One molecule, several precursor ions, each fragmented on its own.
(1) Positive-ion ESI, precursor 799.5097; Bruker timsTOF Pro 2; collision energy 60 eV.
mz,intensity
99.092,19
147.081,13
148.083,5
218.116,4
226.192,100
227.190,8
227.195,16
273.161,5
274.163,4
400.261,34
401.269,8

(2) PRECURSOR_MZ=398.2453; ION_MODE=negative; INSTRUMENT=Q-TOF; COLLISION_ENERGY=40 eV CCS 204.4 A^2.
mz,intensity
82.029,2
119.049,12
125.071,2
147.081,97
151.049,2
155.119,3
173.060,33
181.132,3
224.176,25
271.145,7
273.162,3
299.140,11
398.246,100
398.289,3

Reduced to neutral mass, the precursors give 399.2512 from 799.5097 as [2M+H]+; 399.2526 from 398.2453 as [M-H]-.
Formula: C23H33N3O3
Fragments: from the [M-H]- precursor, 299.140 C17H19N2O3-; 224.176 C12H22N3O-; 173.060 C11H9O2-; 147.081 C10H11O-; 119.049 C8H7O-
Smiles: O=C(CN1CCN(C(=O)C2CCCc3c(O)cccc32)CC1)NC1CCCCC1
Name: N-cyclohexyl-2-[4-(5-hydroxy-1,2,3,4-tetrahydronaphthalene-1-carbonyl)piperazin-1-yl]acetamide
